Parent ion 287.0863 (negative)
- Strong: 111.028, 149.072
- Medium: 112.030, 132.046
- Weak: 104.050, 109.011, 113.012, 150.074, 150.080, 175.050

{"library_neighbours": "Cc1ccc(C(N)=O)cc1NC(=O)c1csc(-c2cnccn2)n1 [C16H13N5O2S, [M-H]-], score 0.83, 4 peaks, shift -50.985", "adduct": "[M-H]-", "formula": "C15H16N2O2S", "rdbe": "9", "smiles": "Cc1cc(C(=O)Nc2ccc(CC(N)=O)cc2)c(C)s1", "instrument": "Bruker timsTOF Pro 2", "collision_energy": "40 eV", "ccs": "175.0"}
